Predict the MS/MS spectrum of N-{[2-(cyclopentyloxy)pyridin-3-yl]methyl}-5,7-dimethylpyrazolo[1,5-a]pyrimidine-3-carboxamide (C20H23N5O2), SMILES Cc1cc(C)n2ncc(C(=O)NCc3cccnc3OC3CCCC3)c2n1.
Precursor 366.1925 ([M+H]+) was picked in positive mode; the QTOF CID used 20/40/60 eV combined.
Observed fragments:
298.131 : 205 (C15H16N5O2+)
280.120 : 20 (C15H14N5O+)
191.093 : 122 (C9H11N4O+)
176.108 : 39 (C11H14NO+)
174.067 : 999 (C9H8N3O+)
146.072 : 50 (C8H8N3+)
119.061 : 20 (C7H7N2+)
108.045 : 187 (C6H6NO+)
80.050 : 48 (C5H6N+)
78.034 : 21 (C5H4N+)
CCS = 190.6
